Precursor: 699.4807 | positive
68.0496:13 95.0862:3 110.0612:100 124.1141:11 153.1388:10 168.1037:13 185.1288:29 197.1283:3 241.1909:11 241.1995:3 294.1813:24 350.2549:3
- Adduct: [2M+H]+
- Write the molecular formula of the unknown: C19H31N3O3
- Can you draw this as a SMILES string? Cc1noc(C)c1CNC1CCC2(CC1)CN(C(=O)OC(C)(C)C)C2
- MS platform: Bruker timsTOF Pro 2
- Collision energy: 60 eV
- CCS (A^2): 268.1
